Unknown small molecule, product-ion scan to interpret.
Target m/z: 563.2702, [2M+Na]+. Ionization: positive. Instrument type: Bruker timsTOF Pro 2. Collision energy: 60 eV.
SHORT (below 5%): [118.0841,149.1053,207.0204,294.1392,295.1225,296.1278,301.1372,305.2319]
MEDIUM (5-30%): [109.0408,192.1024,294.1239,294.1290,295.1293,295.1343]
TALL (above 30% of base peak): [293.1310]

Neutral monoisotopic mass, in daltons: 270.1402
Elemental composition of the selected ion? C26H44N4NaO4S2+
Main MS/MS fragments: 149.1053 C7H14N2Na+; 109.0408 C5H5N2O+
m/z 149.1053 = C7H14N2Na+
Candidate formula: C13H22N2O2S
Equivalents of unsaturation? 4
Substructures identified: amide, lactam, thioether
Annotated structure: CN1CC(C(=O)NCCSC2CCCC2)CC1=O
Known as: N-[2-(cyclopentylsulfanyl)ethyl]-1-methyl-5-oxopyrrolidine-3-carboxamide
